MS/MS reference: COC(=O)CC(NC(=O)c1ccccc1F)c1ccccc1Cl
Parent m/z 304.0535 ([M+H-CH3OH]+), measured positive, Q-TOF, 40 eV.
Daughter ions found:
[74.013 4];[95.028 5] (C6H4F+);[123.024 100] (C7H4FO+);[137.015 12] (C8H6Cl+);[137.018 5];
[165.009 11] (C9H6ClO+);[167.016 3]
Collision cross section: 161.2
